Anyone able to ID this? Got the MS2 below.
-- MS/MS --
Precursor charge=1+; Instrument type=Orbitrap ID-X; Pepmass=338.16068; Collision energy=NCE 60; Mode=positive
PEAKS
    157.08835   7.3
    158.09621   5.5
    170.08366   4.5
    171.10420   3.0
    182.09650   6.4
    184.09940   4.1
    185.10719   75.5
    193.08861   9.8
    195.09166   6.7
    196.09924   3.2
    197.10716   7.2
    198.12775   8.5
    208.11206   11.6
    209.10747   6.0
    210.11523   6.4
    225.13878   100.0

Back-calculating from [M+H]+, 338.16068 - 1.0073 yields a neutral mass of 337.1534 Da.
Within 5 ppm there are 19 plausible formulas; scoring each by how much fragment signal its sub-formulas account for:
C18H19N5O2 -1.4 ppm, 100%
C9H21FN9O2P -1.7 ppm, 96%
C10H21ClFN9O -2.3 ppm, 84%
C11H24FN7S2 +4.6 ppm, 81%
C15H20FN5O3 -4.8 ppm, 91%
Best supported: C18H19N5O2, mass error -1.4 ppm, RDBE 12.
Here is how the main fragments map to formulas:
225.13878 C15H17N2+, loss of C3H3N3O2
208.11206 C15H14N+, loss of C3H6N4O2
198.12775 C14H16N+, loss of C4H4N4O2
197.10716 C13H13N2+, loss of C5H7N3O2
193.08861 C14H11N+, loss of C4H9N4O2
185.10719 C12H13N2+, loss of C6H7N3O2
157.08835 C11H11N+, loss of C7H9N4O2
Annotated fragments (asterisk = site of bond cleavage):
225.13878 *C1CCN(c2cc(CC)nc3ccccc23)C1
157.08835 *c1cc(CC)nc2ccccc12
Answer: C18H19N5O2, CCc1cc(N2CCC(n3cc(C(=O)O)nn3)C2)c2ccccc2n1
Stereo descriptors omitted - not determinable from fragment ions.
